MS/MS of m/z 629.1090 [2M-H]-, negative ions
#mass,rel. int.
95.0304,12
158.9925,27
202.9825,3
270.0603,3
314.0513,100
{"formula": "C13H14FNO5S", "fragments": "202.9825 C7H4FO4S-, 158.9925 C6H4FO2S-, 95.0304 C6H4F-", "groups": "carboxylic acid; alcohol; sulfonamide; benzene ring; aryl fluoride", "smiles": "Fc1cc(C(=O)O)ccc1S(=O)(=O)N1CC(O)(C2CC2)C1", "instrument": "Bruker timsTOF Pro 2", "collision_energy": "20/40/60 eV combined", "ccs": "227.8"}
